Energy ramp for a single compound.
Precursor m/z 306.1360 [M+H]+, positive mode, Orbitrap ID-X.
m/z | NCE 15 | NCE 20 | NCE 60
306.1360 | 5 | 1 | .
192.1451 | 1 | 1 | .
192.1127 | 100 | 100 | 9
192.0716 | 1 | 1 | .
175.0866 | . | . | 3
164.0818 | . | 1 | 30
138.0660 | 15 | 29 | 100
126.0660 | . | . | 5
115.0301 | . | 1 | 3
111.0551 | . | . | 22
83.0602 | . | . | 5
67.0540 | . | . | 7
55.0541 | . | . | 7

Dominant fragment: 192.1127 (C10H14N3O+) at low energy, 138.0660 (C6H8N3O+) at high energy.
{"fragments": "192.1127 C10H14N3O+; 164.0818 C8H10N3O+; 138.0660 C6H8N3O+; 111.0551 C5H7N2O+", "formula": "C14H16FN5O2", "smiles": "n1(C)ccnc(N2CCC(Oc3ncc(F)cn3)CC2)c1=O"}
